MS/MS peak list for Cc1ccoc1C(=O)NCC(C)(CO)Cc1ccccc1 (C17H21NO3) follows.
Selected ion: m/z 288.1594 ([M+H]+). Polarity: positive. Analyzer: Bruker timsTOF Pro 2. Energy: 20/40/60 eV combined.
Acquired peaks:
W (0-5%): 81.033 105.070 115.055 130.078. M (5-30%): 91.055 117.070 126.056 138.056 270.150 288.160. S (30-100%): 109.029 145.102.
Ion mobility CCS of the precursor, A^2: 164.4
